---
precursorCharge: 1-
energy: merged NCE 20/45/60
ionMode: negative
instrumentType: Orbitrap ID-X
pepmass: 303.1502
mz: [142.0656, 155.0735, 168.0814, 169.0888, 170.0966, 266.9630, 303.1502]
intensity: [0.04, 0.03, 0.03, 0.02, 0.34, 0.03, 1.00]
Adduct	[M-H]-
Formula	C20H20N2O
Precursor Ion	C20H19N2O-
Fragments	170.0966 C12H12N-; 142.0656 C10H8N-
Smiles	Cc1[nH]c2ccccc2c1C1CCC(=O)N1Cc1ccccc1
